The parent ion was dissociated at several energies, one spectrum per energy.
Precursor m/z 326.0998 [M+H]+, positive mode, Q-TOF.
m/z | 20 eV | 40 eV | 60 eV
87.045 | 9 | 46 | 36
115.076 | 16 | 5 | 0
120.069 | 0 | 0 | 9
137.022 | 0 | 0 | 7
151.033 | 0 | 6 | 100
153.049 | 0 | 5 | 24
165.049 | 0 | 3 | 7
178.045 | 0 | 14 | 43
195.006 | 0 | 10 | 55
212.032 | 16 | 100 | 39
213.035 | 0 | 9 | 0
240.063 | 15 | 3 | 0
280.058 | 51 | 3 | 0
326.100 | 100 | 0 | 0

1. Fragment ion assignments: 280.058 C12H14N3OS2+, 240.063 C10H14N3S2+, 212.032 C8H10N3S2+, 195.006 C8H7N2S2+, 178.045 C8H8N3S+, 115.076 C6H11O2+, 87.045 C4H7O2+
2. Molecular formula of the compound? C14H19N3O2S2
3. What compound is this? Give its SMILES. CCOC(=O)CCCSc1nc(N)c2c(C)c(C)sc2n1
